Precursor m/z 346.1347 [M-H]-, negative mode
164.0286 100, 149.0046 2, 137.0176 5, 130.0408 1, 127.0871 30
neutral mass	347.1416
candidate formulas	C16H21N5O2S (+1.1 ppm), C13H22FN5O3S (-2.2 ppm), C9H21F3N7O2P (-7.7 ppm), C13H22ClF4N3O (+9.3 ppm); 63 CHNOPSFCl formulas within 10 ppm
formula	C16H21N5O2S
groups	amide, piperazine, thiophene, pyrimidine
smiles	CC(=O)N1CCN(C(=O)CCNc2ncnc3scc(C)c23)CC1
instrument	Bruker timsTOF Pro 2
collision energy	40 eV
ccs	180.4
